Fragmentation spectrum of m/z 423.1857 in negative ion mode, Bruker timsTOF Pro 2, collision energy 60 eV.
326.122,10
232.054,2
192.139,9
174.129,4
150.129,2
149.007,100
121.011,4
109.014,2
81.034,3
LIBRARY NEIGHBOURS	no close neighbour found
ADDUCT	[M-H]-
FORMULA	C23H28N4O2S
FRAGMENTS	326.122 C19H20NO2S-; 192.139 C12H18NO-; 174.129 C12H16N-; 149.007 C8H5OS-; 121.011 C7H5S-
SMILES	C1C2CC3CC1CC(NC(=O)CSc1ccccc1C(=O)Nc1ccn(C)n1)(C2)C3
